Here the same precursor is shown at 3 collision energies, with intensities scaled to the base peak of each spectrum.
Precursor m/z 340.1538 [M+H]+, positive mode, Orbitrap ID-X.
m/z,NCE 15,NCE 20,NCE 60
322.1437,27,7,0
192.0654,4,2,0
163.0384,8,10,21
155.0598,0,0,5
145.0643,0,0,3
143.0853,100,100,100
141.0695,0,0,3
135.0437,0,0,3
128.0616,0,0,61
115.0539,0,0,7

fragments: 322.1437 C20H20NO3+; 163.0384 C9H7O3+; 143.0853 C11H11+; 128.0616 C10H8+
formula: C20H21NO4
smiles: COC(=O)c1ccc(C(=O)NCC2(O)CCc3ccccc3C2)cc1
